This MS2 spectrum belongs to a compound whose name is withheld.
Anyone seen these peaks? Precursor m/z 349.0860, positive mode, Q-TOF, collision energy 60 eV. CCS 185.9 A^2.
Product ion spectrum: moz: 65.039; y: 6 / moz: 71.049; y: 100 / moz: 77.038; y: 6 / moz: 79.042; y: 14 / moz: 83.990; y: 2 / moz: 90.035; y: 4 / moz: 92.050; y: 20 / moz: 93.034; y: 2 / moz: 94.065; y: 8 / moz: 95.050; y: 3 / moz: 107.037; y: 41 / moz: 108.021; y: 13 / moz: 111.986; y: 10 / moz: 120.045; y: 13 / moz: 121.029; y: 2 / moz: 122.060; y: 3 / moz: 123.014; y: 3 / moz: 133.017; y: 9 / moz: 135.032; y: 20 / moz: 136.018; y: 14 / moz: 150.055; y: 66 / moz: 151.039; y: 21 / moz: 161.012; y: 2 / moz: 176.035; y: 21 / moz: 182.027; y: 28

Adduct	[M+H]+
Formula	C16H16N2O5S
Smiles	COc1cc(NC(=O)c2csc(C3CCCO3)n2)ccc1C(=O)O
